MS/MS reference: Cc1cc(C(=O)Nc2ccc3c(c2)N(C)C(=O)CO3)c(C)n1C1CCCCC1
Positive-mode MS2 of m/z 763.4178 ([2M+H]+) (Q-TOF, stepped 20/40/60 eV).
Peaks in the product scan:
big peaks (above 30% of base peak): m/z 382.212, 178.160
mid-size peaks (5-30%): m/z 204.139
small peaks (below 5%): m/z 96.080
Ion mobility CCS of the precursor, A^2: 284.9
